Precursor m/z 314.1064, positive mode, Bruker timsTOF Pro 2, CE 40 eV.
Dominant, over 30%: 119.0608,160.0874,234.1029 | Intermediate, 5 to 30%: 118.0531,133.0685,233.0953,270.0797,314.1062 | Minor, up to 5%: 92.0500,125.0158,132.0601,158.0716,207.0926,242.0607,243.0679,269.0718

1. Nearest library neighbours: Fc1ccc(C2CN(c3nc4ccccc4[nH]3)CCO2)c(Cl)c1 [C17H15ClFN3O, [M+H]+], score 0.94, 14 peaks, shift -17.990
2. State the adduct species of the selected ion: [M+H]+
3. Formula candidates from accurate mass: C15H15N5OS (-1.9 ppm), C17H16ClN3O (+3.0 ppm), C11H18ClF2N3O3 (-4.3 ppm); 44 CHNOPSFCl formulas within 10 ppm
4. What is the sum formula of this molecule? C17H16ClN3O
5. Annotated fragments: 270.0797 C15H13ClN3+; 234.1029 C15H12N3+; 160.0874 C9H10N3+; 158.0716 C9H8N3+; 125.0158 C7H6Cl+; 119.0608 C7H7N2+; 118.0531 C7H6N2+
6. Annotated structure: c1(N2CCOC(c3ccccc3Cl)C2)nc2ccccc2[nH]1
